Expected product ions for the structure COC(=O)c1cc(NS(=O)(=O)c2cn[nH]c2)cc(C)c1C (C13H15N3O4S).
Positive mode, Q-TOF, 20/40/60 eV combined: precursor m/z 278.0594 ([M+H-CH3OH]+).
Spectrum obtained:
strong (>30%): 120.081 [C8H10N+] 278.060 [C12H12N3O3S+]
medium (5-30%): 91.055 104.051 118.066 [C8H8N+] 119.073 [C8H9N+] 130.992 [C3H3N2O2S+] 147.069 [C9H9NO+]
CCS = 163.4
